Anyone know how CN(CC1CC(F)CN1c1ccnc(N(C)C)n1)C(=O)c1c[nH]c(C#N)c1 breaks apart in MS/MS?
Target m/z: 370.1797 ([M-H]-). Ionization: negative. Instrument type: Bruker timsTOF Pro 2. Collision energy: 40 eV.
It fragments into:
strong (>30%): 370.180 350.174 160.051 148.051 137.083 118.017 91.029 90.022
medium (5-30%): 232.156 212.082 174.067 172.051 163.099 155.061 146.036 104.037
weak (<5%): 293.151 200.082 197.060 130.041
CCS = 209.4
